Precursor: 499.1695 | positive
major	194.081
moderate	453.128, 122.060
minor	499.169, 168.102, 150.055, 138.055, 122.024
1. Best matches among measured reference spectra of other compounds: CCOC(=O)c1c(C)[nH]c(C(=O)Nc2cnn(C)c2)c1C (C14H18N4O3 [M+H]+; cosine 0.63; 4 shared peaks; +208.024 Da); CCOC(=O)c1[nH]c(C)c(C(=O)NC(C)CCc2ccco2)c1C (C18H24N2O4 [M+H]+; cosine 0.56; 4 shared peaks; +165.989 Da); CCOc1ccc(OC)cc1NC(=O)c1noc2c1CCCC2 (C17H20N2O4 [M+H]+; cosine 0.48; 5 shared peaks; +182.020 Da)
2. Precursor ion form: [M+H]+
3. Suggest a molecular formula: C24H21F3N6O3
4. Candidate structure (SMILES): CCOCCn1cc(C(=O)Nc2ccc(-n3nc(-c4cccnc4)cc3C(F)(F)F)cn2)ccc1=O
5. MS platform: Orbitrap ID-X
6. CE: NCE 30
